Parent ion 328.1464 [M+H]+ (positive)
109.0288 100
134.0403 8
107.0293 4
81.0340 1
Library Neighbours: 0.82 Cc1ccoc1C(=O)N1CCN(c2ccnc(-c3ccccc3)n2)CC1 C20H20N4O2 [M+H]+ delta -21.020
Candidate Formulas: C12H26ClN3O3S (+2.4 ppm), C18H18FN3O2 (+2.5 ppm), C10H22FN5O4S (+4.5 ppm); 44 CHNOPSFCl formulas within 10 ppm
Formula: C18H18FN3O2
Precursor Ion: C18H19FN3O2+
Fragments: 134.0403 C8H5FN+; 109.0288 C6H5O2+; 107.0293 C7H4F+
Rdbe: 11
Smiles: Cc1ccc(C(=O)N2CCN(Cc3cc(C#N)ccc3F)CC2)o1
Instrument: Bruker timsTOF Pro 2
Collision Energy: 60 eV
Ccs: 184.6
